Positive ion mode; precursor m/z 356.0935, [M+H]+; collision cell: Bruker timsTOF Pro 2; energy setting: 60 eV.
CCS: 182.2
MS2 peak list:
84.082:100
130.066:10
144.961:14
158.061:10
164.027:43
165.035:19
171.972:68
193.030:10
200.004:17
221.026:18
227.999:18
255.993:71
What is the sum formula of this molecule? C16H19Cl2N3O2
What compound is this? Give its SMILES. NC1CCCN(C(=O)C2CCN(c3cc(Cl)ccc3Cl)C2=O)C1
